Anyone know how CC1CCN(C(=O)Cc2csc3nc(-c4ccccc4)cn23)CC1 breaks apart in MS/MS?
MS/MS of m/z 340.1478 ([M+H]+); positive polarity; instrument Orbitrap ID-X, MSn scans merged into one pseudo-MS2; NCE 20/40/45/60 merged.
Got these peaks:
Mass  relative abundance  annotation
70.9949  8
89.0385  77
90.0463  58
91.0541  11
100.1119  15  C6H14N+
102.0463  8
117.0572  90
118.0650  8
136.1120  24
148.0215  21
169.0760  24
170.0839  7
175.0325  56
186.0371  24
187.0324  9
212.0403  7  C12H8N2S+
213.0481  88  C12H9N2S+
214.0559  36  C12H10N2S+
241.0429  100  C13H9N2OS+
340.1477  20  C19H22N3OS+
